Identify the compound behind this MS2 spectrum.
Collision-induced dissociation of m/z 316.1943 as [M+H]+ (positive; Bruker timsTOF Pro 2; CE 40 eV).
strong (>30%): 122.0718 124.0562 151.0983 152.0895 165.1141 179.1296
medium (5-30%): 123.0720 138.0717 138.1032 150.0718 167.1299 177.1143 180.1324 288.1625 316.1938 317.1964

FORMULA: C17H22FN5
GROUPS: aniline nitrogen; benzene ring; pyrimidine; aryl fluoride
SMILES: CN(C)c1nccc(N2CCCN(c3ccccc3F)CC2)n1
